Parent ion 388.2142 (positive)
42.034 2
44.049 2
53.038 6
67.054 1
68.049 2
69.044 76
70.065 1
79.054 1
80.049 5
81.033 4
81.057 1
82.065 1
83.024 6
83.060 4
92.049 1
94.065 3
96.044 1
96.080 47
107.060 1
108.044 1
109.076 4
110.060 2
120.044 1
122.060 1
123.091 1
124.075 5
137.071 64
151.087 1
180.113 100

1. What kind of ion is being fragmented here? [M+H]+
2. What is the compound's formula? C20H26FN5O2
3. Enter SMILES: Cc1noc(C2CCN(CC(=O)N3CCN(c4ccccc4F)CC3)CC2)n1
4. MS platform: Orbitrap ID-X
5. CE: NCE 60%
